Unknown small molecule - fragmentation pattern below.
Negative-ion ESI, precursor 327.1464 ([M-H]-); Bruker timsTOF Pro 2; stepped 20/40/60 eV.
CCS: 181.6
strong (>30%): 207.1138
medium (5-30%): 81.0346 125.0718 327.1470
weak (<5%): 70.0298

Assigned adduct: [M-H]-. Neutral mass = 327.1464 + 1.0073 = 328.1537 Da.
Note: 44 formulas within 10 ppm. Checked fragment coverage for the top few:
C17H20N4O3 +0.4 ppm, 100%
C10H20N10OS -1.7 ppm, 100%
C13H16N10O +8.6 ppm, 100%
Product-ion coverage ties C17H20N4O3 with C13H16N10O; formula assigned as C17H20N4O3 (+0.4 ppm, RDBE 10).
Explaining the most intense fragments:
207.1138 C11H15N2O2-, loss of C6H4N2O
125.0718 C6H9N2O-, loss of C11H10N2O2
81.0346 C5H5O-, loss of C12H14N4O2
Substructures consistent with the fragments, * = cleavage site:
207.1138 *N1CCC(NC(=O)c2ccc(C)o2)CC1
81.0346 *c1ccc(C)o1
ID: Cc1ccc(C(=O)NC2CCN(C(=O)Nc3ccncc3)CC2)o1  FORMULA: C17H20N4O3
